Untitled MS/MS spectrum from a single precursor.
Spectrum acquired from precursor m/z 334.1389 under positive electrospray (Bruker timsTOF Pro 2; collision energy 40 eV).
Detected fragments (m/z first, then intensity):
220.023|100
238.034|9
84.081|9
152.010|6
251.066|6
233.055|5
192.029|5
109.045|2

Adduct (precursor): [M+H]+
Molecular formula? C17H20FN3OS
Assigned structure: CNC1CCN(C(=O)c2csc(Cc3ccccc3F)n2)CC1
